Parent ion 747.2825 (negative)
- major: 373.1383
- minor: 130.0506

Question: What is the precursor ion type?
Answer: [2M-H]-
Question: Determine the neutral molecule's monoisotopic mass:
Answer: 374.1453
Question: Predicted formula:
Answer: C17H21F3N2O4
Question: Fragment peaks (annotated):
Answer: 373.1383 C17H20F3N2O4-; 130.0506 C5H8NO3-
Question: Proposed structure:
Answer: CC(C)C(NC(=O)N1CCOC(C(=O)O)C1)c1ccc(C(F)(F)F)cc1
Question: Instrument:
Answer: Bruker timsTOF Pro 2
Question: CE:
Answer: 20 eV
Question: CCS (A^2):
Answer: 273.5
